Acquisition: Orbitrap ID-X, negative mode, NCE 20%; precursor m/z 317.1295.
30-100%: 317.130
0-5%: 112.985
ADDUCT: [M-H]-
FORMULA: C20H18N2O2
